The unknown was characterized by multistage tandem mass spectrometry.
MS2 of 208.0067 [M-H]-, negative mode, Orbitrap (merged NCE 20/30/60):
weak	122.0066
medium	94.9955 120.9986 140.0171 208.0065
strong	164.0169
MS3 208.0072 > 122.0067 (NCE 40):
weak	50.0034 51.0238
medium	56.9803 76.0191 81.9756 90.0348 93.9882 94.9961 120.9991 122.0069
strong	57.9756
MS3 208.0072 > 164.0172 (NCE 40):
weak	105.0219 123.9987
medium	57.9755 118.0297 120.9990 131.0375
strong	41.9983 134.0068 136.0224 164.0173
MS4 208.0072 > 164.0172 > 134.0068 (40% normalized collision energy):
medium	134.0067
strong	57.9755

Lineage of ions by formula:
C9H6NO3S- -(C3H2O3)-> C6H4NS-
C9H6NO3S- -(CO2)-> C8H6NOS- -(CH2O)-> C7H4NS-
FORMULA: C9H7NO3S
SMILES: O=C1CSc2ccc(C(=O)O)cc2N1
